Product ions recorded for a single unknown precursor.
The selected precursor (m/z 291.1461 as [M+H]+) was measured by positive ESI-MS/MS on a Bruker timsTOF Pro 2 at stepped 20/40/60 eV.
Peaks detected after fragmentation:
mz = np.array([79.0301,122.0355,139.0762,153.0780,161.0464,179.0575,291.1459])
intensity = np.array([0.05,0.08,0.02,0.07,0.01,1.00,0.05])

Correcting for [M+H]+, the parent compound comes out at 291.1461 - 1.0073 = 290.1388 Da.
Only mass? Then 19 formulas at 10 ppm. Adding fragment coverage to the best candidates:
C11H19FN4O4 -0.7 ppm, 100%
C12H23N2O4P -2.5 ppm, 100%
C14H18N4O3 +3.2 ppm, 100%
Parsimony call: C14H18N4O3 (+3.2 ppm, RDBE 8) beats C11H19FN4O4, which covers the fragments equally but needs more heteroatom kinds.
Subformula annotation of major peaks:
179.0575 C7H7N4O2+, loss of C7H12O
153.0780 C6H9N4O+, loss of C8H10O2
122.0355 C5H4N3O+, loss of C9H15NO2
79.0301 C4H3N2+, loss of C10H16N2O3
Structural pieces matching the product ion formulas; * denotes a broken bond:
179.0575 *C(=O)Nc1ccc(C(=O)NC)nn1
153.0780 *Nc1ccc(C(=O)NC)nn1
79.0301 *c1ccc(*)nn1
Solution: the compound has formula C14H18N4O3 and SMILES CNC(=O)c1ccc(NC(=O)C2CCOC2C2CC2)nn1.
